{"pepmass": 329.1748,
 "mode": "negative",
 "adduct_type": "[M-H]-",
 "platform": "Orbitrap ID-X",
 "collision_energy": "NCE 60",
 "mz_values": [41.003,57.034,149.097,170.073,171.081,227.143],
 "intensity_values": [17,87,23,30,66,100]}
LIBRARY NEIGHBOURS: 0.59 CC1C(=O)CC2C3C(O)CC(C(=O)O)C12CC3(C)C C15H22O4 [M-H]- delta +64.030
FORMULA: C20H26O4
FRAGMENTS: 227.143 C16H19O-, 171.081 C12H11O-, 170.073 C12H10O-, 149.097 C10H13O-, 57.034 C3H5O-, 41.003 C2HO-
CLASS: Lipids and lipid-like molecules > Prenol lipids > Diterpenoids
NAME: 15-Hydroxy-7-oxodehydroabietic acid
SMILES: CC(C)(O)c1ccc2c(c1)C(=O)CC1C(C)(C(=O)O)CCCC21C
